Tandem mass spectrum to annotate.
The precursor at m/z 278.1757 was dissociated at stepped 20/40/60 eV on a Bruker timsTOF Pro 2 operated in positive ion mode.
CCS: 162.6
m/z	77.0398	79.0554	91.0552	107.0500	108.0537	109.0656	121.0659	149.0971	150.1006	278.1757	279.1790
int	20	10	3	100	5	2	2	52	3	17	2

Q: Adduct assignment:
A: [M+H]+
Q: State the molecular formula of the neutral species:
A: C16H23NO3
Q: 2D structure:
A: c1ccc(OC(C)C)c(CN2CC(C)C(C(=O)O)C2)c1
